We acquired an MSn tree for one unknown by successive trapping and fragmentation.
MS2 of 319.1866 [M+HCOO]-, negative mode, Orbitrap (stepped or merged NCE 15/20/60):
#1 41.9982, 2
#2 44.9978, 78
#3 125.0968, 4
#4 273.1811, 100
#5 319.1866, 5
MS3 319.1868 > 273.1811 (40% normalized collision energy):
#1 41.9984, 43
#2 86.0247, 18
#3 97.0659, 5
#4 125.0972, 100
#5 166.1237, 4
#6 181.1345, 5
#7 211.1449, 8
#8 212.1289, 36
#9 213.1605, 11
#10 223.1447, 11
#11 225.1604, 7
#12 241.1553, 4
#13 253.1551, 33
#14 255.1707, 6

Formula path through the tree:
C14H27N2O6- -(CH2O2)-> C13H25N2O4-
Anyone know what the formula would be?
C13H26N2O4
Can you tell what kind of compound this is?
Organic nitrogen compounds > Organonitrogen compounds > Amines
Which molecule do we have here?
Adelmidrol
Candidate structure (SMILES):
O=C(CCCCCCCC(=O)NCCO)NCCO
